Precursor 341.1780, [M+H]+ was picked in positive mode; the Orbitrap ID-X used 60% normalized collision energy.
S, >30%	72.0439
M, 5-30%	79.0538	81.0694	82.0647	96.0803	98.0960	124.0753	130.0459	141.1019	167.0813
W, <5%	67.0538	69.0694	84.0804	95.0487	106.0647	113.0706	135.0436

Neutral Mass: 340.1711
Formula: C16H22F2N4O2
Rdbe: 7
Smiles: CN(C)C(=O)N1CCC(CNC(=O)Nc2c(F)cccc2F)CC1
